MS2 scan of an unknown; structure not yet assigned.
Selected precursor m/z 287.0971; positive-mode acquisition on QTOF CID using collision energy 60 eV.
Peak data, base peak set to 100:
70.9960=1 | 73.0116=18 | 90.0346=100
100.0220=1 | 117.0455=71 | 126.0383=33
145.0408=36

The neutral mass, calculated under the [M+H]+ assumption, is 287.0971 - 1.0073 = 286.0898 Da.
Within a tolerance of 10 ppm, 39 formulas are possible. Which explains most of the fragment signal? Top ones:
C11H15FN4O2S -0.5 ppm, 100%
C12H19N2O2PS -2.3 ppm, 100%
C13H19ClN2OS -2.9 ppm, 100%
C14H14N4OS +3.5 ppm, 100%
Tie-break: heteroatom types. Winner C14H14N4OS (+3.5 ppm, RDBE 10); runner-up C11H15FN4O2S needs more element kinds.
Can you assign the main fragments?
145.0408 C8H5N2O+, loss of C6H10N2S
126.0383 C6H8NS+, loss of C8H7N3O
117.0455 C7H5N2+, loss of C7H10N2OS
Formula C14H14N4OS - structure Cc1cnc(C(C)NC(=O)c2cccc3cn[nH]c23)s1.
